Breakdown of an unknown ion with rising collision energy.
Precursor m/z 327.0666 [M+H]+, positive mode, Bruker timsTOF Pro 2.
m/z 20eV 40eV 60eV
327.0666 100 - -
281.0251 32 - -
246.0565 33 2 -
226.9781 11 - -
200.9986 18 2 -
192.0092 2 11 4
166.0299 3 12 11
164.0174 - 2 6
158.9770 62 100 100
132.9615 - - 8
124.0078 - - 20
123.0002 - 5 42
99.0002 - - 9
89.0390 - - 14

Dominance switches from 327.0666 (C15H17Cl2N2O2+) to 158.9770 (C7H5Cl2+) across the collision energy range.
Formula: C15H16Cl2N2O2
Smiles: c1(Cl)ccc(Cl)cc1Cc1noc(C2CC(OCC)C2)n1
